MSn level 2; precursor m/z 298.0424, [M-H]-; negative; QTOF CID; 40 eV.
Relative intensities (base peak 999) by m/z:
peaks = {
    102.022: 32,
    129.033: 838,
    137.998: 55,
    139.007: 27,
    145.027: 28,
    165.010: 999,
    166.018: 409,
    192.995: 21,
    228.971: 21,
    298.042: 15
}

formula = C12H14ClN3O2S
groups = aniline nitrogen, sulfonamide, benzene ring, pyrazole, aryl chloride
smiles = C=CCCCS(=O)(=O)Nc1ccc2[nH]ncc2c1Cl
name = N-(4-chloro-1H-indazol-5-yl)pent-4-ene-1-sulfonamide
